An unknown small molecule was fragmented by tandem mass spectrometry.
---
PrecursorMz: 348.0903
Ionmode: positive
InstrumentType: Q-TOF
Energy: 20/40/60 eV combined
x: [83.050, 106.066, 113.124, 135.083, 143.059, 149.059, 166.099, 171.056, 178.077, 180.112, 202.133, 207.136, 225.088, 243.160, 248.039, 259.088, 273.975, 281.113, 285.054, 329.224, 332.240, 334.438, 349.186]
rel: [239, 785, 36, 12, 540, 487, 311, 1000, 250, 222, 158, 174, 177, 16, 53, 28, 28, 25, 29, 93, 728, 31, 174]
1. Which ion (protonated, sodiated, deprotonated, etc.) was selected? [M+H]+
2. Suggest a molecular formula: C17H17NO5S
3. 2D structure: O=C(CS(=O)(=O)Cc1cccc2c1OCCO2)Nc1ccccc1
